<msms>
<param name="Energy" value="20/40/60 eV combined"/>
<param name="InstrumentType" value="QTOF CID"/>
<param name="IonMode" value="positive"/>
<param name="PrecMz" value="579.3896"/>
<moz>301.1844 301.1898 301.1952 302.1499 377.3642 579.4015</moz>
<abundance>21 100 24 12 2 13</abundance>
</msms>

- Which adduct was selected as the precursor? [2M+Na]+
- What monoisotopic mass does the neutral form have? 278.1994
- Identify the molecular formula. C16H26N2O2
